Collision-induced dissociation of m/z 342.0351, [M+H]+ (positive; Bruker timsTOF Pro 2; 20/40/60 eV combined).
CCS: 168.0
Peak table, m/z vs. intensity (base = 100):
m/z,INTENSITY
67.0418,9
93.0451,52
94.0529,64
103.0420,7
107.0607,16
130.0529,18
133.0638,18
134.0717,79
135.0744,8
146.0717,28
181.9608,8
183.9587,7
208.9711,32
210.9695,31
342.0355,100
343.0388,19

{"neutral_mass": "341.0276", "formula": "C15H12BrN5", "smiles": "N#Cc1cc(Br)ccc1NCCc1nnc2ccccn12"}
